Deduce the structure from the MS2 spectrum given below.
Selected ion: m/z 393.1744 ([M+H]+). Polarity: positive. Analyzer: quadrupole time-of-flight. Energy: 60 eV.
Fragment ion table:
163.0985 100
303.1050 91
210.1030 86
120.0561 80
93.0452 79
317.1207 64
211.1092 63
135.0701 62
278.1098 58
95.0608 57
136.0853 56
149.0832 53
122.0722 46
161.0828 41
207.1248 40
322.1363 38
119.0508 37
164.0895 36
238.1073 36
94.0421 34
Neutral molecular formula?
C19H22F2N4O3
Tentative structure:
O(c1ccc(C2CN(c3ccnc(N4CCOCC4)n3)CCO2)cc1)C(F)F
